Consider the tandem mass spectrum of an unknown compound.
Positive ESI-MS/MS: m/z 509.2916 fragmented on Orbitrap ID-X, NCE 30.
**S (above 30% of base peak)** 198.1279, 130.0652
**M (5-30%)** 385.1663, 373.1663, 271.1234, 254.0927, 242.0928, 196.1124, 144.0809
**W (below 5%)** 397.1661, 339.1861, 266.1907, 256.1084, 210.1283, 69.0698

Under [M+H]+, neutral M equals 509.2916 - 1.0073 = 508.2843 Da.
Candidates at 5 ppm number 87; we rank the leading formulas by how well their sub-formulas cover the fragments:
C32H36N4O2 +1.0 ppm, 100%
C24H38ClFN8O +0.4 ppm, 93%
C29H40ClF3N2 +2.2 ppm, 90%
C25H36N10S -0.4 ppm, 89%
C22H34F2N10O2 +1.8 ppm, 85%
Given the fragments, C32H36N4O2 is the most plausible formula (+1.0 ppm; RDBE 17).
Peak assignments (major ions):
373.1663 C22H21N4O2+, loss of C10H16
271.1234 C19H15N2+, loss of C13H22N2O2
254.0927 C14H12N3O2+, loss of C18H25N
242.0928 C13H12N3O2+, loss of C19H25N
198.1279 C14H16N+, loss of C18H21N3O2
144.0809 C10H10N+, loss of C22H27N3O2
130.0652 C9H8N+, loss of C23H29N3O2
Substructure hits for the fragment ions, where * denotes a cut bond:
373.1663 *C12CC3C(=O)N4C(CC5(*)c6ccccc6NC45)C(=O)N3C1Nc1ccccc12
So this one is Amauromine, C32H36N4O2, with SMILES C=CC(C)(C)C12CC3C(=O)N4C(CC5(C(C)(C)C=C)c6ccccc6NC45)C(=O)N3C1Nc1ccccc12.
